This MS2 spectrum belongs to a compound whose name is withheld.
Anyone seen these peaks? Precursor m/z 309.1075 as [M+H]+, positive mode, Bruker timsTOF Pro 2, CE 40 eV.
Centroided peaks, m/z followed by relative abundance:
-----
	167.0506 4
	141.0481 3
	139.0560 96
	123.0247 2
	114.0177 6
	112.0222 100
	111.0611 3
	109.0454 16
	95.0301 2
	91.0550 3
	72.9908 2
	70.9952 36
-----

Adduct [M+H]+ -> M = 309.1075 - 1.0073 = 308.1002 Da
Entry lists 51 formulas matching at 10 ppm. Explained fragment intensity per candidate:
C12H18F2N2O3S -1.3 ppm, 100%
C15H17FN2O2S +2.4 ppm, 97%
C7H13F5N6O2 -5.8 ppm, 100%
C12H15F3N2O4 +5.9 ppm, 100%
Tie-break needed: C15H17FN2O2S = C7H13F5N6O2 on fragment coverage. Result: C15H17FN2O2S (+2.4 ppm, RDBE 8).
Annotated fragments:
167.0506 C9H8FO2+, loss of C6H10N2S
139.0560 C8H8FO+, loss of C7H10N2OS
109.0454 C7H6F+, loss of C8H12N2O2S; fluorobenzyl
Substructure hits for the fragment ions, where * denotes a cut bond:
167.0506 *C(C(=O)OC)c1ccc(F)cc1
139.0560 *C(=O)C(*)c1ccc(F)cc1
109.0454 *C(*)c1ccc(F)cc1
Formula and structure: C15H17FN2O2S; COC(=O)C(c1ccc(F)cc1)N(C)Cc1csc(C)n1
